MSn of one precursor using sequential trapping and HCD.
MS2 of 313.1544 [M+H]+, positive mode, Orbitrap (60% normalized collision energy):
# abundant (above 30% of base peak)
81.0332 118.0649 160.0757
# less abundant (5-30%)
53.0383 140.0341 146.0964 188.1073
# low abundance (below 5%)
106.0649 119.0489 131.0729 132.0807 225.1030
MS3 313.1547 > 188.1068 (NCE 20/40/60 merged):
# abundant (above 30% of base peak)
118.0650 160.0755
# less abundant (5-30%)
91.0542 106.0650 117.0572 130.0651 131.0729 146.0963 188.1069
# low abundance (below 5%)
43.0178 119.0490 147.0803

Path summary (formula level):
C18H21N2O3+ -(C6H7NO2)-> C12H14NO+
{"formula": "C18H20N2O3", "smiles": "CC(=O)Nc1ccc(C2(C(=O)NCc3ccco3)CCC2)cc1", "name": "1-(4-ACETAMIDOPHENYL)-N-[(FURAN-2-YL)METHYL]CYCLOBUTANE-1-CARBOXAMIDE"}
